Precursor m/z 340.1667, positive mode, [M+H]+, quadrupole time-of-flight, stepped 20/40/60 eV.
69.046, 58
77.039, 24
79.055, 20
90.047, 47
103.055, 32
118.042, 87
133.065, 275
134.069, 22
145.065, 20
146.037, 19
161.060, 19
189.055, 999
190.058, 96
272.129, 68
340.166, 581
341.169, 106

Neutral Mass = 339.1583
Candidate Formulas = C12H21N9OS (+1.3 ppm), C16H28ClF2NS (-1.4 ppm), C19H21N3O3 (+3.3 ppm), C17H23F2N3S (+4.0 ppm), C14H27FNO5P (-4.9 ppm); 44 CHNOPSFCl formulas within 10 ppm
Formula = C19H21N3O3
Precursor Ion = C19H22N3O3+
Smiles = COc1ccc2oc(C(=O)NC3CCCC3n3ccnc3)c(C)c2c1
